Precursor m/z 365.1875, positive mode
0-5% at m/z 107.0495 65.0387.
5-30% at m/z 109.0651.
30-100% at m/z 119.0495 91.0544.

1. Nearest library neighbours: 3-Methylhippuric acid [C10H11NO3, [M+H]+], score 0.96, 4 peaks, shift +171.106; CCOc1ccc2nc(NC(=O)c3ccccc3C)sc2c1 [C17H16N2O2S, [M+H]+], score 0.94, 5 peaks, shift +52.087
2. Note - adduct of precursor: [M+H]+
3. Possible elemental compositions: C12H25FN8O2S (-0.8 ppm), C15H30ClN4O2P (+2.0 ppm), C22H24F4 (-3.3 ppm), C13H26FN6O3P (+3.9 ppm), C22H24N2O3 (+4.2 ppm); 31 CHNOPSFCl formulas within 5 ppm
4. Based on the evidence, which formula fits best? C22H24N2O3
5. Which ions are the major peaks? 119.0495 C8H7O+; 109.0651 C7H9O+; 107.0495 C7H7O+; 91.0544 C7H7+; 65.0387 C5H5+
6. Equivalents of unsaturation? 12
7. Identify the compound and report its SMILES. Cc1ccccc1C(=O)NC1CCN(C(=O)C2COc3ccccc32)CC1
8. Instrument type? Orbitrap ID-X
9. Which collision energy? NCE 60%
